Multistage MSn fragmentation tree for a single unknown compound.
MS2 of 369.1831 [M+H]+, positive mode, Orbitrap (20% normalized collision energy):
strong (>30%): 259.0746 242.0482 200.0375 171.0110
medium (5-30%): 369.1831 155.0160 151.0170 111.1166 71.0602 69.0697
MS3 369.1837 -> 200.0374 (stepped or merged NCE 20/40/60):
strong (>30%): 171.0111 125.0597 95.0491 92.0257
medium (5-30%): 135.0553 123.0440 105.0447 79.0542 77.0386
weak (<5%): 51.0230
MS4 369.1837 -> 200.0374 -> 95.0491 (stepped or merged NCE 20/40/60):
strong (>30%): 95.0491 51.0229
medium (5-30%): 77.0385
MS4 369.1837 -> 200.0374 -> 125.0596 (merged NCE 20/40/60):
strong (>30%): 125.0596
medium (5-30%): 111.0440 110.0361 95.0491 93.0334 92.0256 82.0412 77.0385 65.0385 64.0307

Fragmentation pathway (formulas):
C18H29N2O4S+ -(C10H19NO)-> C8H10NO3S+ -(C2H3NO2S)-> C6H7O+
{"formula": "C18H28N2O4S", "smiles": "COc1ccc(S(=O)(=O)NCCC(=O)NC2CCCCCCC2)cc1"}
